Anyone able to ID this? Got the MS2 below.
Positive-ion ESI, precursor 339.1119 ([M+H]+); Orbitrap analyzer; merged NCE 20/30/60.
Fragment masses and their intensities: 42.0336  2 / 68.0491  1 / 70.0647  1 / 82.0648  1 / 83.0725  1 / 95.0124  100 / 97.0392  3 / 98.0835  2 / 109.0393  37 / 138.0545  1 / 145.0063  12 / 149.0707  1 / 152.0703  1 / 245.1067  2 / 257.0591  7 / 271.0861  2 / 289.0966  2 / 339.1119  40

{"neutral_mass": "338.1049", "precursor_ion": "C14H19N4O4S+", "fragments": "257.0591 C10H13N2O4S+; 145.0063 C4H5N2O2S+; 95.0124 C5H3O2+", "formula": "C14H18N4O4S", "rdbe": "8", "groups": "amide, sulfonamide, furan, pyrazole", "smiles": "Cn1cc(S(=O)(=O)N2CCCN(C(=O)c3ccco3)CC2)cn1"}
